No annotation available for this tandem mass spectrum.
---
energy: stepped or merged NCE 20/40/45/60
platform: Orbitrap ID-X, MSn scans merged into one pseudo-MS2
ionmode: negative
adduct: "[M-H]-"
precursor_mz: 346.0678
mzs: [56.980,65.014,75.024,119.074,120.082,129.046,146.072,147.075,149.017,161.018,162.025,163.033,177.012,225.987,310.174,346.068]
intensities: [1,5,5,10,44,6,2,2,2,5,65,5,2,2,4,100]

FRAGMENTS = 163.033 C8H7N2S-; 162.025 C8H6N2S-; 120.082 C8H10N-; 119.074 C8H9N-; 65.014 C3HN2-
FORMULA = C16H17N3O2S2
GROUPS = aniline nitrogen, sulfonamide, benzene ring, thiophene, pyrazole
SMILES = CCc1ccc(NS(=O)(=O)c2cc(-c3ccn[nH]3)sc2C)cc1
NAME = N-(4-ethylphenyl)-2-methyl-5-(1H-pyrazol-5-yl)thiophene-3-sulfonamide
